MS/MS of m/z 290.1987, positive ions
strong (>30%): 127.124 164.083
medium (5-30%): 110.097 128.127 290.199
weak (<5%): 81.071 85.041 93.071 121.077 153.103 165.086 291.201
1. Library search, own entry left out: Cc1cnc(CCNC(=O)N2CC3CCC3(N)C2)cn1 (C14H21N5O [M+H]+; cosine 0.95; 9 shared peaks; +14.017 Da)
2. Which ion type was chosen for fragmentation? [M+H]+
3. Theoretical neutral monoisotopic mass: 289.1903
4. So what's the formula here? C15H23N5O
5. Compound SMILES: Cc1cnc(CCNC(=O)N2CC(N)C3(CCC3)C2)cn1
6. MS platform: Bruker timsTOF Pro 2
7. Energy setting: 20 eV
